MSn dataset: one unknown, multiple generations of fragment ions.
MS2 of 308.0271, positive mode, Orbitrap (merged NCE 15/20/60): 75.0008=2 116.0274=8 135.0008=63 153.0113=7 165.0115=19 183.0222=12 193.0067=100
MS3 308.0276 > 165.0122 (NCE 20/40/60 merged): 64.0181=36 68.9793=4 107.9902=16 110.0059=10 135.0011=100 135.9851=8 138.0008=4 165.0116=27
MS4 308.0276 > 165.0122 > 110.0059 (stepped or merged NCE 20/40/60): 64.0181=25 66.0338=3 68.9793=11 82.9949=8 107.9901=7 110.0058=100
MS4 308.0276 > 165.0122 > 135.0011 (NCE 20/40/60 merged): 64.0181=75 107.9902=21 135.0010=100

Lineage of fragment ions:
C11H10N5O2S2+ -(C4H5N3OS)-> C7H5N2OS+ -(C2HNO)-> C5H4NS+
C11H10N5O2S2+ -(C4H5N3OS)-> C7H5N2OS+ -(CH2O)-> C6H3N2S+
Q: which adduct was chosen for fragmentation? [M+H]+
Best-fit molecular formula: C11H9N5O2S2
Best-matching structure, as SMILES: c1csc2ncn(CC(=O)Nc3nnc(C)s3)c(=O)c12
